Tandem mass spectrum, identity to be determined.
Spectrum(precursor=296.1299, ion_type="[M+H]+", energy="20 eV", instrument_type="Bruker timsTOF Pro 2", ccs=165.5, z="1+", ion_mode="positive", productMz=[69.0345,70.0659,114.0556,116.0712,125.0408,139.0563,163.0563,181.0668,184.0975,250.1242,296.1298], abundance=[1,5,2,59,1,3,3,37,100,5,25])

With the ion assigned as [M+H]+, the free molecule has mass 296.1299 - 1.0073 = 295.1226.
Formula: C15H18FNO4, +2.2 ppm, RDBE 7 (one of 26 candidates at 10 ppm).
Fragment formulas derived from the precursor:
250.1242 C14H17FNO2+, loss of formic acid (or H2O + CO) (CH2O2)
181.0668 C10H10FO2+, loss of C5H9NO2
116.0712 C5H10NO2+, loss of C10H9FO2
70.0659 C4H8N+, loss of C11H11FO4; pyrrolinium (proline/pyrrolidine immonium)
Proposed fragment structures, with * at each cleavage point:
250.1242 *C1CCCN1C(=O)CCCOc1ccccc1F
181.0668 *C(=O)CCCOc1ccccc1F
116.0712 *N1CCCC1C(=O)O
70.0659 *C1CCCN1*
Our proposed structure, O=C(O)C1CCCN1C(=O)CCCOc1ccccc1F, matches the formula C15H18FNO4.
